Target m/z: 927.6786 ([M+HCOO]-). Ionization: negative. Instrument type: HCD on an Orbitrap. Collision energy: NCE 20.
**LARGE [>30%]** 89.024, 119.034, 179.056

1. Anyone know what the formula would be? C51H94O11
2. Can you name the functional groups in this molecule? alcohol; glycoside; prenyl
3. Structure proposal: CC(C)=CCCC(C)(O)CCCC(C)(O)CCCC(C)(O)CCCC(C)(O)CCCC(C)(O)CCCC(C)=CCCC(C)=CCCC(C)=CCOC1OC(CO)C(O)C(O)C1O
